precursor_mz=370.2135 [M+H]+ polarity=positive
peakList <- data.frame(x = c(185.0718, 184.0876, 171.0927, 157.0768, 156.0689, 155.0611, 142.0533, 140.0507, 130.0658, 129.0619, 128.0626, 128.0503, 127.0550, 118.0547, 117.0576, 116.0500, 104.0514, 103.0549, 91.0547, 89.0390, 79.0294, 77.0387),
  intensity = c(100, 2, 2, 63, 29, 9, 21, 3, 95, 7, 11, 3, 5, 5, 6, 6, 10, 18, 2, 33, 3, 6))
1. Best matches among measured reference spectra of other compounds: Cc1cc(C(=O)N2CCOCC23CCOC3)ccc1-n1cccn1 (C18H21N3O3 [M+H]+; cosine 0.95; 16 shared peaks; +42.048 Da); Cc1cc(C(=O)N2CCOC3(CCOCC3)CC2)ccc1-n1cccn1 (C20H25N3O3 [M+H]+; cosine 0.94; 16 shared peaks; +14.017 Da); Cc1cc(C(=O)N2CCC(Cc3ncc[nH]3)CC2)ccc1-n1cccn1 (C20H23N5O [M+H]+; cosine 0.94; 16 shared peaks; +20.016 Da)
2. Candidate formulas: C21H27N3O3 (+2.7 ppm), C18H31ClF3NO (+4.3 ppm), C26H27NO (-8.2 ppm), C15H32ClN3O5 (+8.6 ppm), C19H26F3N3O (+9.3 ppm); 44 CHNOPSFCl formulas within 10 ppm
3. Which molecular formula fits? C21H27N3O3
4. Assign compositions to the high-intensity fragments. 185.0718 C11H9N2O+; 157.0768 C10H9N2+; 156.0689 C10H8N2+; 130.0658 C9H8N+; 89.0390 C7H5+
5. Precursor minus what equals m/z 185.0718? C10H19NO2
6. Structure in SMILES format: Cc1cc(C(=O)N2CC(C)OC3(CCOC(C)C3)C2)ccc1-n1cccn1
7. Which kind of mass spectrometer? Bruker timsTOF Pro 2
8. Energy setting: 60 eV
9. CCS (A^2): 196.0
